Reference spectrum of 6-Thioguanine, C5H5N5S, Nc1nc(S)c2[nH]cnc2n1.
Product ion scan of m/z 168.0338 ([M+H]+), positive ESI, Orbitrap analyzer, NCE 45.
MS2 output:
<pre>
151.0069 / 1.00 C5H3N4S+
134.0457 / 0.54 C5H4N5+
126.0116 / 0.34
107.0349 / 0.26
168.0336 / 0.14 C5H6N5S+
108.9851 / 0.12
43.0289 / 0.06
99.0008 / 0.05
92.0239 / 0.05
109.0505 / 0.04
83.9898 / 0.03
123.9960 / 0.03
79.0208 / 0.03
</pre>
